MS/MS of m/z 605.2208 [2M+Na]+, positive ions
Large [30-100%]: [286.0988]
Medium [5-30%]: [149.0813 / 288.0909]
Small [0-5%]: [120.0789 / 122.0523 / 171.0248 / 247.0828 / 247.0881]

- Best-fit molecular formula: C13H17N5OS
- Molecular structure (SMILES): O=C(Cn1nnc(-c2cccs2)n1)N1CCCCCC1
- MS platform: Bruker timsTOF Pro 2
- Which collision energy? 60 eV
- Collision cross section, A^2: 238.7
